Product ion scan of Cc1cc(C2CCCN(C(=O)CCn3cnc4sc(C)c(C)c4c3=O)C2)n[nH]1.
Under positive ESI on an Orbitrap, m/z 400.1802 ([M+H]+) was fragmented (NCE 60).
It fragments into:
Masse 181.0428, Int. 100
Masse 166.1337, Int. 47
Masse 55.0176, Int. 24
Masse 149.1071, Int. 21
Masse 97.0757, Int. 12
Masse 220.1445, Int. 12
Masse 164.1181, Int. 9
Masse 178.1337, Int. 7
Masse 70.0648, Int. 6
Masse 95.0601, Int. 6
Masse 137.1071, Int. 6
Masse 202.1338, Int. 3
